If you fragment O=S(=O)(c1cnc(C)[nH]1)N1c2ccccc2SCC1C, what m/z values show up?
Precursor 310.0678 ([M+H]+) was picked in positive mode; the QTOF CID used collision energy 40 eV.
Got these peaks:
peak_list <- data.frame(masses = c(117.0578, 132.0817, 150.0381, 165.0614),
  heights = c(59, 28, 1000, 367),
  annotation = c("C8H7N+", "C9H10N+", "C8H8NS+", "C9H11NS+"))
